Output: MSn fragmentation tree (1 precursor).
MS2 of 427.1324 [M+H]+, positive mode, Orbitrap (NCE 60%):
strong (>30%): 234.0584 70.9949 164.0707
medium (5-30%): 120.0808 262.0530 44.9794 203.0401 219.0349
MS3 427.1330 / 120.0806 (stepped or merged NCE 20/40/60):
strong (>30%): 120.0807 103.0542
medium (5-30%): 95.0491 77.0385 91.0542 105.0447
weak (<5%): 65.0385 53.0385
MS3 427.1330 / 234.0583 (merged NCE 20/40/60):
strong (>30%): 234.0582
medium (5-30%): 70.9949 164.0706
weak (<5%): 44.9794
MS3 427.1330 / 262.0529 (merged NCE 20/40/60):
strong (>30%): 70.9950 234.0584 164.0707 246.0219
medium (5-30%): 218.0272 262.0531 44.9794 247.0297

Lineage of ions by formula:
C22H23N2O5S+, minus C14H13NO5S gives C8H10N+
C22H23N2O5S+, minus C10H11NO3 gives C12H12NO2S+
C22H23N2O5S+, minus C9H11NO2 gives C13H12NO3S+
1. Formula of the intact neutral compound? C22H22N2O5S
2. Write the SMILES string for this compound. COc1ccc(-c2nc(CC(=O)NC(Cc3ccccc3)C(=O)O)cs2)cc1OC
